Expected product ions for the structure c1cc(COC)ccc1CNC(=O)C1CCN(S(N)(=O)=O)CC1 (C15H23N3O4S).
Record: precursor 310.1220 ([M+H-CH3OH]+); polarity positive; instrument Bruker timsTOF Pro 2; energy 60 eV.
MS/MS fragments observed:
67.0432	5
77.0381	32
80.0496	18
82.0648	77
83.0727	5
84.0807	58
91.0546	100
92.0639	12
93.0704	42
103.0557	4
109.0064	7
112.0776	9
115.0546	4
118.0643	12
119.0702	7
119.0743	30
